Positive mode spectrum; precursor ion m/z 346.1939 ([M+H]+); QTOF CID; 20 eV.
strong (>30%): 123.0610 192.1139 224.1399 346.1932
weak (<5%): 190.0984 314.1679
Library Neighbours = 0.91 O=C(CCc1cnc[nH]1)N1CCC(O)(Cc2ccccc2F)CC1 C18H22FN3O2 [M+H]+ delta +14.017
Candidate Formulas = C16H25F2N3O3 (+0.7 ppm), C19H24FN3O2 (+4.0 ppm), C10H28ClN7O4 (-7.3 ppm), C12H29F2N5S2 (+9.8 ppm); 39 CHNOPSFCl formulas within 10 ppm
Formula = C19H24FN3O2
Fragments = 314.1679 C18H21FN3O+; 224.1399 C11H18N3O2+; 123.0610 C8H8F+
Smiles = COC1(c2nc(C3CC3)no2)CCN(C(C)c2ccccc2F)CC1
Name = 4-(3-cyclopropyl-1,2,4-oxadiazol-5-yl)-1-[1-(2-fluorophenyl)ethyl]-4-methoxypiperidine
